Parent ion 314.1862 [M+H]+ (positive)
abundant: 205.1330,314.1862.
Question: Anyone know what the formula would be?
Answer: C18H23N3O2
Question: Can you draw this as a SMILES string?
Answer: COc1ccccc1N1CCN(Cc2cc(C3CC3)on2)CC1
Question: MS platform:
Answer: Orbitrap ID-X
Question: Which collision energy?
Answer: 20% (normalized)
